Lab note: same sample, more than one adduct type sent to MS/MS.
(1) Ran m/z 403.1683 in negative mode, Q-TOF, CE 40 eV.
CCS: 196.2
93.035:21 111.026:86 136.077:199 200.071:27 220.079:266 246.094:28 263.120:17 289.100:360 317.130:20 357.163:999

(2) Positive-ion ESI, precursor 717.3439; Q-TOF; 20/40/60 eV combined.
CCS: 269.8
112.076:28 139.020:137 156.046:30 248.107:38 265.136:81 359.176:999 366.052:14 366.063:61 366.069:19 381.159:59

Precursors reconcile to 358.1701 from 403.1683 as [M+HCOO]-; 358.1683 from 717.3439 as [2M+H]+.
What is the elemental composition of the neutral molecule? C20H23FN2O3
Note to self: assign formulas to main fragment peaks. from the [2M+H]+ precursor, 359.176 C20H24FN2O3+, 156.046 C7H7FNO2+
What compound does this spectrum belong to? N-[6-(2-fluoro-5-hydroxybenzoyl)-6-azaspiro[3.4]octan-2-yl]spiro[2.2]pentane-1-carboxamide
Structural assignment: O=C(NC1CC2(CCN(C(=O)c3cc(O)ccc3F)C2)C1)C1CC12CC2
